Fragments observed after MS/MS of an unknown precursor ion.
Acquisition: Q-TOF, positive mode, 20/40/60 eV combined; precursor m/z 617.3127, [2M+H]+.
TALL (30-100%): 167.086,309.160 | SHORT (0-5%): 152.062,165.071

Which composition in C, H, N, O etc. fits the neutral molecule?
C19H20N2O2
Exam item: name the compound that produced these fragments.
(2R)-N-(diphenylmethyl)-6-oxopiperidine-2-carboxamide
Identify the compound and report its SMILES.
O=C1CCCC(C(=O)NC(c2ccccc2)c2ccccc2)N1
